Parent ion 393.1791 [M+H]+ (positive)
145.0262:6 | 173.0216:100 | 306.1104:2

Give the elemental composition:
C21H23F3N2O2
2D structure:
CC(NC(=O)c1cccc(C(F)(F)F)c1)C(c1ccccc1)N1CCOCC1
MS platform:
Bruker timsTOF Pro 2
Energy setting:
40 eV
CCS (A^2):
190.9
